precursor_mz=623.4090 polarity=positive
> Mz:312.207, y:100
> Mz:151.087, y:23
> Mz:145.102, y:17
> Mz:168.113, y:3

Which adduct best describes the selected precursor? [2M+H]+. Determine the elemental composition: C19H25N3O. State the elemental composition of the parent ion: C38H51N6O2+. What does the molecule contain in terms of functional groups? amide, benzene ring, pyrazole. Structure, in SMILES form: C(=O)(NCC1CCCc2ccccc21)c1cc(C(C)C)n(C)n1. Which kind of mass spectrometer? Bruker timsTOF Pro 2. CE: 20/40/60 eV combined. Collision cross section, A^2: 259.5.
